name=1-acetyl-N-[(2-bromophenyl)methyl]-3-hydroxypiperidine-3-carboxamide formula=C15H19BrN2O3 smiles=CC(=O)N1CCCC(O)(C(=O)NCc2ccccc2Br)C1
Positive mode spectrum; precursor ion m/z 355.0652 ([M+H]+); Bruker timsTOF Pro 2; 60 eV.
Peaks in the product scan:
82.067 40
84.082 94
89.040 84
90.047 153
100.077 131
110.062 29
168.965 999
CCS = 238.4
